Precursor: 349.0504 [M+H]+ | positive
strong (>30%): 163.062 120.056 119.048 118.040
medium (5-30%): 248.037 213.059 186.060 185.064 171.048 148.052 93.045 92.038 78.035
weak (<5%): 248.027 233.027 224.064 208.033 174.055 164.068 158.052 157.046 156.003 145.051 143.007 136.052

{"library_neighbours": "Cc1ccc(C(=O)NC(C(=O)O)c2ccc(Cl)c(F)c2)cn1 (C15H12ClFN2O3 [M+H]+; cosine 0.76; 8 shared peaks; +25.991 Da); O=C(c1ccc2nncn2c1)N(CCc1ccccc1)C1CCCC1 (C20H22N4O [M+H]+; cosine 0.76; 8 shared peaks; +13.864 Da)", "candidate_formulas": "C16H8N6O2S (+0.5 ppm), C15H10ClFN4O3 (+1.7 ppm), C10H14Cl2N8S (-2.3 ppm), C14H15Cl2FN2O3 (-3.6 ppm); 133 CHNOPSFCl formulas within 10 ppm", "formula": "C15H10ClFN4O3", "precursor_ion": "C15H11ClFN4O3+", "fragments": "163.062 C7H7N4O+, 120.056 C6H6N3+, 118.040 C6H4N3+", "smiles": "O=C(NC(C(=O)O)c1ccc(Cl)c(F)c1)c1ccc2nncn2c1", "instrument": "Bruker timsTOF Pro 2", "collision_energy": "60 eV", "ccs": "187.8"}
